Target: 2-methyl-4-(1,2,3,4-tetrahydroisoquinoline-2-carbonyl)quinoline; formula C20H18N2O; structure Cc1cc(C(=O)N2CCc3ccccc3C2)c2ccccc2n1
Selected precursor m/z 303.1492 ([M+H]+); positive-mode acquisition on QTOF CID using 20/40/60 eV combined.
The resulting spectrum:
+ (below 5%) at m/z 172.0767 [C11H10NO+], 142.0658 [C10H8N+], 132.0813 [C9H10N+], 129.0577 [C9H7N+], 115.0551 [C9H7+], 103.0547 [C8H7+].
++ (5-30%) at m/z 143.0737 [C10H9N+], 128.0507 [C9H6N+].
+++ (above 30% of base peak) at m/z 303.1498 [C20H19N2O+], 144.0817 [C10H10N+].
Collision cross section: 174.2
